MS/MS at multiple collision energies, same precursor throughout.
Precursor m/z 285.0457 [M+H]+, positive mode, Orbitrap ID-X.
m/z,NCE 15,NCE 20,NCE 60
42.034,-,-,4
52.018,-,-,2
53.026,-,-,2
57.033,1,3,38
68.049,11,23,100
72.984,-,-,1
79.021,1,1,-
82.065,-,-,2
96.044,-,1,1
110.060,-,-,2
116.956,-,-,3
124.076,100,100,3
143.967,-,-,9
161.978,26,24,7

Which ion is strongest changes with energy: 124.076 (C7H10NO+) at the low end, 68.049 (C4H6N+) at the high end.
Question: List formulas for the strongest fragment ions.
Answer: 161.978 C5H5ClNOS+, 124.076 C7H10NO+, 68.049 C4H6N+
Question: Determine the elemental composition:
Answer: C12H13ClN2O2S
Question: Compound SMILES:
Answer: CCc1onc(C)c1C[S+]([O-])c1ncccc1Cl
